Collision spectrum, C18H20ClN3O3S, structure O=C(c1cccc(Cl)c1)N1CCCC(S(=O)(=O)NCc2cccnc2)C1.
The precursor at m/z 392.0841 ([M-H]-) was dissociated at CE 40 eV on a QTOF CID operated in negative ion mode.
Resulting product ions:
Ion m/z;Relative;Ion
63.963;265;O2S-
64.971;464;HO2S-
78.035;139;C5H4N-
107.062;47;C6H7N2-
153.013;287;C6H5N2OS-
171.023;1000;C6H7N2O2S-
